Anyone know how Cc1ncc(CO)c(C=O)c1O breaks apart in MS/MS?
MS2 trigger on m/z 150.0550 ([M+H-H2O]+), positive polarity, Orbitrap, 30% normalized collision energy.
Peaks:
BIG PEAKS (> 30 %): 94.065 / 150.055 / 122.060 / 67.054
MID-SIZE PEAKS (5–30 %): 106.065 / 53.038 / 109.015
